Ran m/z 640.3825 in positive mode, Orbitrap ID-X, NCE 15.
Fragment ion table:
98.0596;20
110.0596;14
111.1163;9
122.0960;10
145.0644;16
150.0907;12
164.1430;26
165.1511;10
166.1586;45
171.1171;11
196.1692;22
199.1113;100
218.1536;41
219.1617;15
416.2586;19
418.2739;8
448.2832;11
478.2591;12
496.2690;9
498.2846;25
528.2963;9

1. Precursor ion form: [M+H]+
2. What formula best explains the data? C37H53NO8
3. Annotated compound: Moxidectin
4. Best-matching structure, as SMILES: CON=C1CC2(CC3CC(CC=C(C)CC(C)C=CC=C4COC5C(O)C(C)=CC(C(=O)O3)C45O)O2)OC(C(C)=CC(C)C)C1C
